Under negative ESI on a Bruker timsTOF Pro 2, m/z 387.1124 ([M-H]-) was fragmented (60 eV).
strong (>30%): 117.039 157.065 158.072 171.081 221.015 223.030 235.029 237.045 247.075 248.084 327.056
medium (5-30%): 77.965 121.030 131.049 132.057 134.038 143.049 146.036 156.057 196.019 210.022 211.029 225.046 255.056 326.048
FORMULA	C18H20N4O4S
SMILES	COc1ccc(C2CN(c3nc4cc(S(N)(=O)=O)ccc4[nH]3)CCO2)cc1
